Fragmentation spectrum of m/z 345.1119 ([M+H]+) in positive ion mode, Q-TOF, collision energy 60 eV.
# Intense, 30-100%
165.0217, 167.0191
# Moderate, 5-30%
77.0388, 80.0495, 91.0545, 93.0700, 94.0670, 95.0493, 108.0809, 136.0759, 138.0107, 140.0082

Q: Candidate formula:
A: C17H17ClN4O2
Q: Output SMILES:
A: O=C1NC2(C(=O)NCc3nc4cc(Cl)ccc4[nH]3)CC3CC1C2C3
